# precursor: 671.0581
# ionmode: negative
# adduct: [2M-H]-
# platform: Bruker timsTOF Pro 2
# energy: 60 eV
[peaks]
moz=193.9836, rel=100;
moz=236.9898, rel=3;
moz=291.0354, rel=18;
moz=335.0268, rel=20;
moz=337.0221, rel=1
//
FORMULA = C15H13ClN2O3S
FRAGMENTS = 193.9836 C9H5ClNS-
SMILES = O=C(O)C1CCN(C(=O)c2csc(-c3ccccc3Cl)n2)C1
